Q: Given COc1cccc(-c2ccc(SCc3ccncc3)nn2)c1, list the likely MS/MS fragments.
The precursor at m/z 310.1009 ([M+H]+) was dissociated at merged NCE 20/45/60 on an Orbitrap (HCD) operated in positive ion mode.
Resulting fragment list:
peak_list = [(80.0491, 6, "C5H6N+"), (93.0569, 21, "C6H7N+"), (117.0569, 50), (124.0212, 16, "C6H6NS+"), (171.0802, 3), (187.0864, 6, "C11H11N2O+"), (200.0944, 3), (249.1148, 7), (261.0898, 3), (276.1134, 33), (277.1215, 15), (310.1016, 100, "C17H16N3OS+")]
